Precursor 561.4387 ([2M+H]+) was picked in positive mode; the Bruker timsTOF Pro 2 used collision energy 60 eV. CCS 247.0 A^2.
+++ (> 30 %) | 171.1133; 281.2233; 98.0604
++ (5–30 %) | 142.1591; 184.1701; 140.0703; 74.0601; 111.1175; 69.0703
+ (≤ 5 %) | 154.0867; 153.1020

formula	C16H28N2O2
smiles	CN(C(=O)CC1CCCC(=O)N1)C1CCC(C)(C)CC1
